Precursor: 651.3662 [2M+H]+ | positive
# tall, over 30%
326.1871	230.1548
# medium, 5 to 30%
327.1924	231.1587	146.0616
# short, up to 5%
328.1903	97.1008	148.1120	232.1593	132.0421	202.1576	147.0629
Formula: C19H23N3O2
Rdbe: 10
Smiles: c1ccc(NC(=O)C2C(C)(C)C2(C)C)cc1Cn1cccnc1=O
Instrument: Bruker timsTOF Pro 2
Collision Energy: 40 eV
Ccs: 258.2
